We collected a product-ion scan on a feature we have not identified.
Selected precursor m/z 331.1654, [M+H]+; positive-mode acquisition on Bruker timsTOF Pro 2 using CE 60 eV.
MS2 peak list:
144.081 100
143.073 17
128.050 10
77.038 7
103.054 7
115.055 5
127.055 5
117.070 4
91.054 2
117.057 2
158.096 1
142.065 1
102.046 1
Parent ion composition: C18H23N2O4+. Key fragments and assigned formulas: 144.081 C10H10N+, 143.073 C10H9N+, 128.050 C9H6N+, 115.055 C9H7+, 77.038 C6H5+. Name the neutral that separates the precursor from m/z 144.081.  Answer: C8H13NO4. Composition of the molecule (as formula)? C18H22N2O4. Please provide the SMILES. Cn1cc(CC(=O)N(CC(=O)O)C2CCOCC2)c2ccccc21. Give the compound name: 2-[2-(1-methyl-1H-indol-3-yl)-N-(oxan-4-yl)acetamido]acetic acid.
